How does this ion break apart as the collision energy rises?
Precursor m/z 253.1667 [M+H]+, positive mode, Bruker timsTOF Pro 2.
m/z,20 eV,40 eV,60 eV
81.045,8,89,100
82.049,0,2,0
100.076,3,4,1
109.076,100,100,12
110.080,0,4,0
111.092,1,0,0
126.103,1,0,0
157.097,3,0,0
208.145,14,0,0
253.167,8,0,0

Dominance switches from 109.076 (C6H9N2+) to 81.045 (C4H5N2+) across the collision energy range.
Annotate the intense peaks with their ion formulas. 208.145 C11H18N3O+, 109.076 C6H9N2+, 81.045 C4H5N2+
Top-ranked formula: C12H20N4O2
Structural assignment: CCn1nccc1CN1CC(OC)CC1C(N)=O
